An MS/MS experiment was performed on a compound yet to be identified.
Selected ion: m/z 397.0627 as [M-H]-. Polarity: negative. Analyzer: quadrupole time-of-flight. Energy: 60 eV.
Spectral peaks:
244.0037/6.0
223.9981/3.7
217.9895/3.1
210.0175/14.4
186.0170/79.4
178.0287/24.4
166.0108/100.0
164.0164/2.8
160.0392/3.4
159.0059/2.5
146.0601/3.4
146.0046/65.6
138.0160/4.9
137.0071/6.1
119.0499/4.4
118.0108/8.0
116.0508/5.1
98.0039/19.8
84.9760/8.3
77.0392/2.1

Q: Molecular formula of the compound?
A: C18H14F4N2O2S
Q: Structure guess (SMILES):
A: O=C(Nc1cc(C(F)(F)F)ccc1F)C1CSCN1C(=O)c1ccccc1
Q: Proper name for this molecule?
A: (4R)-3-benzoyl-N-[2-fluoro-5-(trifluoromethyl)phenyl]-1,3-thiazolidine-4-carboxamide
